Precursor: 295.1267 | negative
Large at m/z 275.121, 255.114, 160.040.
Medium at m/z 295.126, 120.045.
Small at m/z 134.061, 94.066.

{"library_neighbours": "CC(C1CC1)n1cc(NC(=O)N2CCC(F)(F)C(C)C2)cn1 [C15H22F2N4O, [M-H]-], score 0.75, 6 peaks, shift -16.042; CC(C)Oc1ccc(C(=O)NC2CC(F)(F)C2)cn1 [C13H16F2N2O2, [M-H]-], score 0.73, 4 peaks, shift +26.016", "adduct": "[M-H]-", "formula": "C15H18F2N2O2", "neutral_losses": "FH (hydrogen fluoride) to 275.121", "smiles": "CC1CN(C(=O)CNC(=O)c2ccccc2)CCC1(F)F", "instrument": "Bruker timsTOF Pro 2", "collision_energy": "20 eV", "ccs": "163.8"}
